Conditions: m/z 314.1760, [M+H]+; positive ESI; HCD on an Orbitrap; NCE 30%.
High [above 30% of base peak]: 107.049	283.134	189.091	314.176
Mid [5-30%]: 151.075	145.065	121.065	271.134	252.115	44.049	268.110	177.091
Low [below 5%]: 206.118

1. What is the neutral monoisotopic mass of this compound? 313.1678
2. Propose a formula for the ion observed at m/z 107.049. C7H7O+
3. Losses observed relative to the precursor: CH5N (methylamine) to 283.134
4. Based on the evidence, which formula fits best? C19H23NO3
5. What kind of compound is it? Organoheterocyclic compounds > Isoquinolines and derivatives > Benzylisoquinolines
6. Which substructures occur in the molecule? phenol, methoxy, tertiary amine, benzene ring
7. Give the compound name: Armepavine
8. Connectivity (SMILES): COc1cc2c(cc1OC)C(Cc1ccc(O)cc1)N(C)CC2
